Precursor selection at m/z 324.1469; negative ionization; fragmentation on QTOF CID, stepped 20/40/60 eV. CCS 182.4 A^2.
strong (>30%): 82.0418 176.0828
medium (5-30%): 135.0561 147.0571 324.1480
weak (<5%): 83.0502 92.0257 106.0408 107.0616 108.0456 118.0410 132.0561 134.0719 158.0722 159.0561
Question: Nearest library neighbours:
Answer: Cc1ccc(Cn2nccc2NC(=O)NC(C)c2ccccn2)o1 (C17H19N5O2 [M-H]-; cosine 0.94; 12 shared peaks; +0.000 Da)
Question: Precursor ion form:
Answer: [M-H]-
Question: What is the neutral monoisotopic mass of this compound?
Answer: 325.1539
Question: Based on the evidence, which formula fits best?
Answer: C17H19N5O2
Question: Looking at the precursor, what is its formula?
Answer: C17H18N5O2-
Question: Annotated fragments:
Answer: 176.0828 C9H10N3O-, 159.0561 C9H7N2O-, 147.0571 C8H7N2O-, 135.0561 C7H7N2O-, 82.0418 C3H4N3-
Question: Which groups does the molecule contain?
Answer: urea; pyridine; furan; pyrazole
Question: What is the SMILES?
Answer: Cc1ccc(Cn2nccc2NC(=O)NC(C)c2ccncc2)o1
Question: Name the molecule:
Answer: 3-{1-[(5-methylfuran-2-yl)methyl]-1H-pyrazol-5-yl}-1-[1-(pyridin-4-yl)ethyl]urea
